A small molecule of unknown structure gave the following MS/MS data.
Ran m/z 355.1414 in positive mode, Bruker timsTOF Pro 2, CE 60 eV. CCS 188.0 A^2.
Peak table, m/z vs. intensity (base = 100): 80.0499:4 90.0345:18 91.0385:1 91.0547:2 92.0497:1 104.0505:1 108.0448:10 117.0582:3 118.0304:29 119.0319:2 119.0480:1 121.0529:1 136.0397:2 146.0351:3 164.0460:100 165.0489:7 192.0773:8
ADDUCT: [M+H]+
PRECURSOR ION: C18H19N4O4+
FRAGMENTS: 164.0460 C7H6N3O2+; 118.0304 C7H4NO+; 90.0345 C6H4N+
FORMULA: C18H18N4O4
SMILES: n1(CC)nnc2cc(C(=O)OCC(=O)Nc3ccc(OC)cc3)ccc21
